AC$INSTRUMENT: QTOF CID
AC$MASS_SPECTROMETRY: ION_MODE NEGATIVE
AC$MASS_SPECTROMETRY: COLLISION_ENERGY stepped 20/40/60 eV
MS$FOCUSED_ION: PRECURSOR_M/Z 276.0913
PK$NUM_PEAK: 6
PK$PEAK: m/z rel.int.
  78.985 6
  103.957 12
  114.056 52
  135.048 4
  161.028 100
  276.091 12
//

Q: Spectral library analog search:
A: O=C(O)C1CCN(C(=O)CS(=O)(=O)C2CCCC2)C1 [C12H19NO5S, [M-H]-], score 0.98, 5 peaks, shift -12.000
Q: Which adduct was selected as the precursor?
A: [M-H]-
Q: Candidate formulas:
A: C7H15F4N5S (+0.5 ppm), C11H19NO5S (+0.7 ppm), C10H17FN3O3P (-2.1 ppm), C8H18ClF2N3O3 (-6.9 ppm); 26 CHNOPSFCl formulas within 10 ppm
Q: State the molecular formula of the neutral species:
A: C11H19NO5S
Q: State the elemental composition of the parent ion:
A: C11H18NO5S-
Q: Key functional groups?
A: carboxylic acid, amide, sulfone, pyrrolidine
Q: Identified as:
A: 1-[2-(2-methylpropanesulfonyl)acetyl]pyrrolidine-3-carboxylic acid
Q: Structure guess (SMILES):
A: CC(C)CS(=O)(=O)CC(=O)N1CCC(C(=O)O)C1
